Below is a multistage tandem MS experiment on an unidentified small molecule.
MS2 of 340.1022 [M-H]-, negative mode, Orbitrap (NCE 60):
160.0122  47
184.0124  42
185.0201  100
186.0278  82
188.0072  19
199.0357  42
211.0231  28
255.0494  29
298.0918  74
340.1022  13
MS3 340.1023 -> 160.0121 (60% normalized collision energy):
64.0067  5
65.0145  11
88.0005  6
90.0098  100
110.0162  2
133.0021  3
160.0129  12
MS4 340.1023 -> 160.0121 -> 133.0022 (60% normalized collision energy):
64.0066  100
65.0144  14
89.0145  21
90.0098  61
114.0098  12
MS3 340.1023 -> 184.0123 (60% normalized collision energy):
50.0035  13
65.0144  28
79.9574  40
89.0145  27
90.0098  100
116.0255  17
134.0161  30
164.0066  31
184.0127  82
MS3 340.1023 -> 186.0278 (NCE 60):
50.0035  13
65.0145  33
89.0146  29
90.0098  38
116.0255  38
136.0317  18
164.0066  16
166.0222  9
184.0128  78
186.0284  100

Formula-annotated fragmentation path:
C14H13F3N5O2- -(C7H12N2O2)-> C7HF3N3-
C14H13F3N5O2- -(C7H10N2O2)-> C7H3F3N3-
Question: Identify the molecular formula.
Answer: C14H14F3N5O2
Question: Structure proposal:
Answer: CC(=O)N1CCN(C(=O)c2cncc3[nH]c(C(F)(F)F)nc23)CC1
